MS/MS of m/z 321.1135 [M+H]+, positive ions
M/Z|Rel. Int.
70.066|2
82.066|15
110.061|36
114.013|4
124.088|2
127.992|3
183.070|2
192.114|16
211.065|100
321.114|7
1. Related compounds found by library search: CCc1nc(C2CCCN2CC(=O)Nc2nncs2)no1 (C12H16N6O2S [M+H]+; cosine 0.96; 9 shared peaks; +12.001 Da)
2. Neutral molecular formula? C13H16N6O2S
3. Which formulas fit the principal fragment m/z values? 211.065 C8H11N4OS+, 192.114 C10H14N3O+, 127.992 C3H2N3OS+, 114.013 C3H4N3S+, 110.061 C6H8NO+, 82.066 C5H8N+
4. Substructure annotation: amide; tertiary amine; pyrrolidine
5. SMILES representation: O=C(CN1CCCC1c1noc(C2CC2)n1)Nc1nncs1
6. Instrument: Bruker timsTOF Pro 2
7. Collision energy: 20/40/60 eV combined
8. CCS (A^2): 174.6
